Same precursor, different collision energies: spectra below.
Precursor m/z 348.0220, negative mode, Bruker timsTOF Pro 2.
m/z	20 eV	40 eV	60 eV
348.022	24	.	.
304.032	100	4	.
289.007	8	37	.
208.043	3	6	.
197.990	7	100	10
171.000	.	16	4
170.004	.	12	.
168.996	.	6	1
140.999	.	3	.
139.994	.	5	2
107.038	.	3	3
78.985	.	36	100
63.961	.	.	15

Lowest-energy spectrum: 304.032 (C11H14NO5S2-) on top. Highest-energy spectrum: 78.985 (CH3O2S-) on top.
{"adduct": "[M-H]-", "formula": "C12H15NO7S2", "smiles": "COc1cc(C(=O)O)ccc1S(=O)(=O)NC1CCS(=O)(=O)C1", "name": "4-[(1,1-dioxo-1lambda6-thiolan-3-yl)sulfamoyl]-3-methoxybenzoic acid"}
